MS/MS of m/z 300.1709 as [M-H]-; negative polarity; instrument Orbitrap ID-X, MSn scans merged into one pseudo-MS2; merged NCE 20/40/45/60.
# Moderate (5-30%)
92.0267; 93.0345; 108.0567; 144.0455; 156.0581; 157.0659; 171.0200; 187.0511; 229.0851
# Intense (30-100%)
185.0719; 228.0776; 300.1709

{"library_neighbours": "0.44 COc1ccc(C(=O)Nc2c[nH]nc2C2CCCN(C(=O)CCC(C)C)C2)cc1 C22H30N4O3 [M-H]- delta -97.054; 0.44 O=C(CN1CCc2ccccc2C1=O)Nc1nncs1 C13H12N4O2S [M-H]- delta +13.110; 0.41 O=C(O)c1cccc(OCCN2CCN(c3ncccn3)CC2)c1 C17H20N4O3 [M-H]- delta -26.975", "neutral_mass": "301.1790", "candidate_formulas": "C12H24ClN7 (0.0 ppm), C12H23F4N3O (+1.5 ppm), C17H23N3O2 (-2.8 ppm), C8H25FN7O2P (-3.2 ppm), C9H25ClFN7O (-3.8 ppm); 7 CHNOPSFCl formulas within 5 ppm", "formula": "C17H23N3O2", "fragments": "229.0851 C12H11N3O2-, 228.0776 C12H10N3O2-, 185.0719 C11H9N2O-, 108.0567 C5H6N3-, 93.0345 C6H5O-", "groups": "amide, benzene ring, pyrazole", "smiles": "CCCCCOc1ccc(C(=O)Nc2cc(C)nn2C)cc1", "name": "N-(1,3-dimethyl-1H-pyrazol-5-yl)-4-(pentyloxy)benzamide"}
